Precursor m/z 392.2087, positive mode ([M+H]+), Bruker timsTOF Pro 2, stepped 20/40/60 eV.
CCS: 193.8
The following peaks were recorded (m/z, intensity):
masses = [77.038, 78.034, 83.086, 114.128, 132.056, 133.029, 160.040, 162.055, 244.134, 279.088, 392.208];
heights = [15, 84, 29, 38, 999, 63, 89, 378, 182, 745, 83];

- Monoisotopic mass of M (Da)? 391.2008
- Give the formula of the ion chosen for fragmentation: C22H26N5O2+
- Fragment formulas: 279.088 C15H11N4O2+, 244.134 C15H18NO2+, 162.055 C9H8NO2+, 160.040 C9H6NO2+, 133.029 C8H5O2+, 132.056 C7H6N3+, 114.128 C7H16N+, 78.034 C5H4N+
- Which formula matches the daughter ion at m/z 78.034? C5H4N+
- Identify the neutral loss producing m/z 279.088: C7H15N
- Candidate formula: C22H25N5O2
- how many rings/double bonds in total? 13
- Functional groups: amide; benzene ring; pyridine
- Connectivity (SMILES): CN(C(=O)c1ccccc1C(=O)NCc1nnc2ccccn12)C1CCCCC1
